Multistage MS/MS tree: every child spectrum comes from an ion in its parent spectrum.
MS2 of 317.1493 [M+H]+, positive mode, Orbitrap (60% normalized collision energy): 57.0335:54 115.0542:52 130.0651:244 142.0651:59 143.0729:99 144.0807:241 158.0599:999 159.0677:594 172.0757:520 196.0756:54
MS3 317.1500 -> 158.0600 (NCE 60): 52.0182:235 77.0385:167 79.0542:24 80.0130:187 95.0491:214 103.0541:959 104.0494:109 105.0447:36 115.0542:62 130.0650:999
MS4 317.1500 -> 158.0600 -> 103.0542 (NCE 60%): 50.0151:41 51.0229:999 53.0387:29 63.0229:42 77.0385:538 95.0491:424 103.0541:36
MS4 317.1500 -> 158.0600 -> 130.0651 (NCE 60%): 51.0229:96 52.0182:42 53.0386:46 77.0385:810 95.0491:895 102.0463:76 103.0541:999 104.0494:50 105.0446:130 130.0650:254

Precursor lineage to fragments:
C17H21N2O4+ -(C7H13NO3)-> C10H8NO+ -(C2HNO)-> C8H7+
C17H21N2O4+ -(C7H13NO3)-> C10H8NO+ -(CO)-> C9H8N+
Neutral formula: C17H20N2O4
Canonical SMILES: COC(=O)COc1ccc(NC(=O)C(C)CN)c2ccccc12
